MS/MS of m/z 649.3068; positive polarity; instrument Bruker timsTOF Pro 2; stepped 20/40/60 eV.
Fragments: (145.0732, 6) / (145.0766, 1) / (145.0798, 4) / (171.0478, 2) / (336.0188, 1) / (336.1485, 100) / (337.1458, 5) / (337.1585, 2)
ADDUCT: [2M+Na]+
PRECURSOR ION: C36H40F2N6NaO2+
FRAGMENTS: 336.1485 C18H20FN3NaO+, 145.0732 C7H10N2Na+
FORMULA: C18H20FN3O
SMILES: O=C(NCCc1ccccn1)NC1(c2ccc(F)cc2)CCC1
